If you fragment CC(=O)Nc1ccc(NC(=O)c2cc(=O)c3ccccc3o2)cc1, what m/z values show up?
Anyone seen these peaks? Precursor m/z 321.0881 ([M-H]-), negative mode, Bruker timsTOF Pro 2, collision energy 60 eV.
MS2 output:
mass: 77.0398, 101.0401, 104.0370, 105.0458, 117.0348, 133.0413, 145.0301, 159.0181, 175.0511
Relative intensity: 19, 40, 2, 25, 4, 42, 100, 2, 2
assignment: C6H5-, C8H5-, -, C6H5N2-, C8H5O-, C7H5N2O-, C9H5O2-, -, C9H7N2O2-
CCS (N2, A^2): 182.2
